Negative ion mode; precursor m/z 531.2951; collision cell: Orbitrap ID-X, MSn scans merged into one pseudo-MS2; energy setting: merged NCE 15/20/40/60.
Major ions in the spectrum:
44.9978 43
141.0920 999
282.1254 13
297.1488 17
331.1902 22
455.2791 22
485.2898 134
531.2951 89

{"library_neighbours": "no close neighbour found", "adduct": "[M+HCOO]-", "candidate_formulas": "C24H42F4O5 (+0.1 ppm), C19H40F2N6O6 (-1.7 ppm), C29H42O6 (-2.6 ppm), C25H39ClN8 (-3.5 ppm), C25H46N2O3S2 (+3.9 ppm); 60 CHNOPSFCl formulas within 5 ppm", "formula": "C29H42O6", "fragments": "485.2898 C29H41O6-, 141.0920 C8H13O2-, 44.9978 CHO2-", "name": "Hydrocortisone cypionate", "smiles": "O(CC(=O)C1(O)CCC2C3CCC4=CC(=O)CCC4(C)C3C(O)CC21C)C(=O)CCC1CCCC1"}
